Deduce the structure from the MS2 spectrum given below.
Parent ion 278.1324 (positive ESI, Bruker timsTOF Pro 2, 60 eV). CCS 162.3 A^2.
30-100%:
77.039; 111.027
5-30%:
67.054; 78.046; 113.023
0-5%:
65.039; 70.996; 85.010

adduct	[M+H]+
formula	C14H19N3OS
smiles	Cc1noc(C2CCN(Cc3ccc(C)s3)CC2)n1
